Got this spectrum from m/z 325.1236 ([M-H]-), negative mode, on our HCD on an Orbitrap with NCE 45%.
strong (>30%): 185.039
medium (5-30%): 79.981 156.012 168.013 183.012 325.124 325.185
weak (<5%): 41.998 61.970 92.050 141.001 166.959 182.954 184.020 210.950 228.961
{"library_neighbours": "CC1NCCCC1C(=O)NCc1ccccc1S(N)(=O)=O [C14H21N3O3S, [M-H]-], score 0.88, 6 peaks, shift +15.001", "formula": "C15H22N2O4S", "precursor_ion": "C15H21N2O4S-", "fragments": "185.039 C7H9N2O2S-; 183.012 C8H7O3S-; 168.013 C7H6NO2S-; 156.012 C6H6NO2S-; 141.001 C6H5O2S-; 79.981 H2NO2S-; 61.970 NOS-", "groups": "amide, alcohol, sulfonamide, benzene ring", "smiles": "NS(=O)(=O)c1ccccc1CNC(=O)C(O)C1CCCCC1"}
